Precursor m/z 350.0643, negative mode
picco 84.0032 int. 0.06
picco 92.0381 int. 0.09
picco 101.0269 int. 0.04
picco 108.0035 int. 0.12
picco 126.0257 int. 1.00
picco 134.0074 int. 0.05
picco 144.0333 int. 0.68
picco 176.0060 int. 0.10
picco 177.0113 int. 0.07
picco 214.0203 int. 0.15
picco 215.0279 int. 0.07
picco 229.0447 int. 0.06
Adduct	[M-H]-
Formula	C15H17N3O3S2
Fragments	215.0279 C11H7N2OS-, 214.0203 C11H6N2OS-, 177.0113 C8H5N2OS-, 176.0060 C8H4N2OS-, 126.0257 C5H6N2S-
Smiles	Cc1nc(NC(=O)c2cccc(S(=O)(=O)NC3CC3)c2)sc1C
Name	3-(cyclopropylsulfamoyl)-N-(4,5-dimethyl-1,3-thiazol-2-yl)benzamide
Instrument	Bruker timsTOF Pro 2
Collision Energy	60 eV
Ccs	185.9
